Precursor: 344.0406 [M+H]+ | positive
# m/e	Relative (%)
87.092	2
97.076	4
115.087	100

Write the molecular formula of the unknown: C13H15BrFN3O2. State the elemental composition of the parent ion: C13H16BrFN3O2+. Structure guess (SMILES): N(Cc1cc(F)cc(Br)c1)C(=O)NC1CCN(C)C1=O. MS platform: Bruker timsTOF Pro 2. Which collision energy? 20/40/60 eV combined. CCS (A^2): 169.6.
